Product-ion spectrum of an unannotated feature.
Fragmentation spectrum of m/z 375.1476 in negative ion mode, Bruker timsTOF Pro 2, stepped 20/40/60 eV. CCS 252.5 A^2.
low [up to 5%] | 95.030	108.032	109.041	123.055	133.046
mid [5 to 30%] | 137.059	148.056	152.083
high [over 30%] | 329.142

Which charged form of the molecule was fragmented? [M+HCOO]-. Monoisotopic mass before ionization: 330.1492. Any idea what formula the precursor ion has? C18H20FN4O4-. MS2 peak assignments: 329.142 C17H18FN4O2-, 152.083 C7H10N3O-, 148.056 C9H7FN-, 133.046 C9H6F-, 123.055 C6H7N2O-. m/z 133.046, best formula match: C9H6F-. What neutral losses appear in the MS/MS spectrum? CH2O2 (formic acid from the adduct) to 329.142. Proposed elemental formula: C17H19FN4O2. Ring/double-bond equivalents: 10. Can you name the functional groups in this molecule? phenol, urea, benzene ring, pyrazole, aryl fluoride. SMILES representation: Cn1nc(O)c2c1CN(C(=O)NC1CCc3cc(F)ccc31)CC2. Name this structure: N-(5-fluoro-2,3-dihydro-1H-inden-1-yl)-3-hydroxy-1-methyl-1H,4H,5H,6H,7H-pyrazolo[3,4-c]pyridine-6-carboxamide.
